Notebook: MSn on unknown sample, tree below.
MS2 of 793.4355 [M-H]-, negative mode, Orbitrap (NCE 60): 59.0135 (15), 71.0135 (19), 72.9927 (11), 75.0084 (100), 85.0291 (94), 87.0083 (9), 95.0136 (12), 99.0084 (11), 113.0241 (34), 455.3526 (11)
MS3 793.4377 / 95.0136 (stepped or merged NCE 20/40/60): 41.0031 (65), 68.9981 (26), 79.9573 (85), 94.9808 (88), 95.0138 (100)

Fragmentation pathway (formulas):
C42H65O14-, minus C37H62O12 gives C5H3O2-
FORMULA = C42H66O14
SMILES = CC1(C)CCC2(C(=O)OC3OC(CO)C(O)C(O)C3O)CCC3(C)C(=CCC4C5(C)CCC(OC6OC(C(=O)O)C(O)C(O)C6O)C(C)(C)C5CCC43C)C2C1
NAME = Wedelin
REPORTED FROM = Panax japonicus, Chenopodium quinoa and 4 more
